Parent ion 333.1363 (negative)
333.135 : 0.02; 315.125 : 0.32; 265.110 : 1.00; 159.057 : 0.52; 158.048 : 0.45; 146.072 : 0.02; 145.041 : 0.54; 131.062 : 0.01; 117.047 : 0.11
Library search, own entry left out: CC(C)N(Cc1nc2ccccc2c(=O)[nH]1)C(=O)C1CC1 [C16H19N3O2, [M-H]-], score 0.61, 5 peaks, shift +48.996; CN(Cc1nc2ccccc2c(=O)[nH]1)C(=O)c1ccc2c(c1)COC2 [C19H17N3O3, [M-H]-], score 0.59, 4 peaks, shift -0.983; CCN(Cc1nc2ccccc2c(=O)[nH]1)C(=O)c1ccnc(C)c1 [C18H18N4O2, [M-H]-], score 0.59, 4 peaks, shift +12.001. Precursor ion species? [M-H]-. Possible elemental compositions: C19H18N4O2 (+1.8 ppm), C15H23FO7 (+2.4 ppm), C11H23ClN8S (-5.7 ppm), C13H23ClN4O4 (+8.4 ppm), C14H16F2N8 (-9.0 ppm); 58 CHNOPSFCl formulas within 10 ppm. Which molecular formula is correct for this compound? C19H18N4O2. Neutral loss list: H2O (water) to 315.125. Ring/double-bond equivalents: 13. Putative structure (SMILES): CC1CC(=O)Nc2ccccc2N1Cc1nc2ccccc2c(=O)[nH]1. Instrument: Bruker timsTOF Pro 2. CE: 40 eV. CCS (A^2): 181.3.
